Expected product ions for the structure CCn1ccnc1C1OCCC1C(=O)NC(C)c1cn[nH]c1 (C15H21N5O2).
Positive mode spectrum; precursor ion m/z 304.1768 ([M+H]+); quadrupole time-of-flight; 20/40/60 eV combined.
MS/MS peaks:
95.0609 (I=30) (C5H7N2+), 119.0610 (I=3) (C7H7N2+), 121.0768 (I=14) (C7H9N2+), 125.0720 (I=6) (C6H9N2O+), 135.0924 (I=3) (C8H11N2+), 136.1001 (I=5) (C8H12N2+), 137.1081 (I=9) (C8H13N2+), 149.1083 (I=8) (C9H13N2+), 167.1187 (I=40) (C9H15N2O+), 193.0980 (I=47) (C10H13N2O2+), 210.1246 (I=100) (C10H16N3O2+), 304.1772 (I=47) (C15H22N5O2+)
